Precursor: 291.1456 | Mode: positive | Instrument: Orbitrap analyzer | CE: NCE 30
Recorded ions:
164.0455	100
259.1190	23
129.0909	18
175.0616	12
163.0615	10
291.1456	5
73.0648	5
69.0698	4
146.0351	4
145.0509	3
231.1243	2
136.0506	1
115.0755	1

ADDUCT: [M+H]+
NEUTRAL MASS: 290.1379
PRECURSOR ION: C14H19N4O3+
FRAGMENTS: 259.1190 C13H15N4O2+, 175.0616 C8H7N4O+, 163.0615 C7H7N4O+, 146.0351 C7H4N3O+, 145.0509 C7H5N4+, 129.0909 C7H13O2+, 73.0648 C4H9O+, 69.0698 C5H9+
NEUTRAL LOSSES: CH4O (methanol) to 259.1190
FORMULA: C14H18N4O3
RDBE: 8
GROUPS: ester, amide, methoxy, pyridine, imidazole
SMILES: COC(=O)C(C)(C)CCNC(=O)c1ccnc2nc[nH]c12
